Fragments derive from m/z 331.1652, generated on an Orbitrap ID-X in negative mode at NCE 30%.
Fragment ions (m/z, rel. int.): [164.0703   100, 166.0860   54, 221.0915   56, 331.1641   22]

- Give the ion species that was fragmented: [M-H]-
- Which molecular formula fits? C18H24N2O4
- Ion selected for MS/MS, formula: C18H23N2O4-
- Give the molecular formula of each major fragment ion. 221.0915 C11H13N2O3-; 166.0860 C9H12NO2-; 164.0703 C9H10NO2-
- Sum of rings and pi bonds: 8
- Report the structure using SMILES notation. c1(C(=O)OC)ccc(NC(=O)CNC(=O)C2CCCCC2)c(C)c1
